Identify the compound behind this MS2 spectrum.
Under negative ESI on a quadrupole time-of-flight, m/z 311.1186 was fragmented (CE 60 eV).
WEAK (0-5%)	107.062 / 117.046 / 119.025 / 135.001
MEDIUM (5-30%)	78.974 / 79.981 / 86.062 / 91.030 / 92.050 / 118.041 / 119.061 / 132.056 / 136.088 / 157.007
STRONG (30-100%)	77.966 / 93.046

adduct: [M-H]-
formula: C13H20N4O3S
smiles: CC(C)C(=O)N1CCN(c2ncccc2S(N)(=O)=O)CC1
